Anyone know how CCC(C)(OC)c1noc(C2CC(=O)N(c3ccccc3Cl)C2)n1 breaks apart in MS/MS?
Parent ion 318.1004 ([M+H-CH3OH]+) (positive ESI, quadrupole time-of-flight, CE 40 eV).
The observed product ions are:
m/z 77.0390: 7 C6H5+, 111.0005: 6 C6H4Cl+, 130.0663: 28 C9H8N+, 131.0737: 20 C9H9N+, 138.0116: 42 C7H5ClN+, 140.0272: 100 C7H7ClN+, 159.0692: 7, 166.0427: 21 C9H9ClN+, 194.0378: 42 C10H9ClNO+
